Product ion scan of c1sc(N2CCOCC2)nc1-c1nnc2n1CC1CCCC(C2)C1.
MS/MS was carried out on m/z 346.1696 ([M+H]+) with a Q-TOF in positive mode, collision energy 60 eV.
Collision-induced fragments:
95.086=27 130.033=10 152.029=13 178.044=13 196.054=28 207.058=19 208.064=11 222.070=20 251.084=100 264.092=14 346.169=19
Collision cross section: 182.7
